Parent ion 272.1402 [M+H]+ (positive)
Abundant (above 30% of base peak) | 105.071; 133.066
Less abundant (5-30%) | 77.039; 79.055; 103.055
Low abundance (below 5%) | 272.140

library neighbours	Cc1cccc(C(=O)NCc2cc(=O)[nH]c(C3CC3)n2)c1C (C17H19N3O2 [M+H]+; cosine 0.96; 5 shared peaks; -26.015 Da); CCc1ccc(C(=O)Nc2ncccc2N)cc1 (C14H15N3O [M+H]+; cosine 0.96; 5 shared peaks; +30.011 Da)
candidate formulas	C15H17N3O2 (+3.1 ppm), C14H22ClNO2 (-3.6 ppm), C7H21N5O4S (+5.5 ppm); 18 CHNOPSFCl formulas within 10 ppm
formula	C15H17N3O2
smiles	Cc1cc(=O)[nH]c(CNC(=O)c2c(C)cccc2C)n1
instrument	Bruker timsTOF Pro 2
collision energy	stepped 20/40/60 eV
